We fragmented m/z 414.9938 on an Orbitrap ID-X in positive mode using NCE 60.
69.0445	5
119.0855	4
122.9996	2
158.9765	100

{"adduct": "[M+H]+", "neutral_mass": "413.9860", "formula": "C18H14Cl4N2O", "class": "Benzene and substituted derivatives / Benzylethers", "name": "Isoconazole", "smiles": "Clc1ccc(C(Cn2ccnc2)OCc2c(Cl)cccc2Cl)c(Cl)c1"}
